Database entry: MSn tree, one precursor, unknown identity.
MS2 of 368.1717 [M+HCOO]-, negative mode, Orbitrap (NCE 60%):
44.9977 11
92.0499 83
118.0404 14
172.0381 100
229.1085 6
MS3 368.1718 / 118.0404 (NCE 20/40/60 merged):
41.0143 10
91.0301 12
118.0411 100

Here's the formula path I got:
C19H22N5O3-, minus C13H18N2O3 gives C6H4N3-
Formula	C18H21N5O
Smiles	CC(C)CC(NC(=O)Nc1ccccc1)c1nnc2ccccn12
